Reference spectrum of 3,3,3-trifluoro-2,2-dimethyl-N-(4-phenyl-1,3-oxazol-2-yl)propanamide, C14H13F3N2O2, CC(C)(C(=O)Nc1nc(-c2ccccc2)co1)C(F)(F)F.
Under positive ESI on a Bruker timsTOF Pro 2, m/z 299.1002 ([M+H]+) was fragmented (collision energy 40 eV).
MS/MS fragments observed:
71.030 (92)
91.036 (999)
111.042 (118)
116.050 (110)
118.066 (40)
132.045 (29)
144.045 (37)
161.072 (33)
162.056 (63)
187.051 (216)
209.053 (58)
211.087 (20)
299.101 (20)
CCS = 164.6
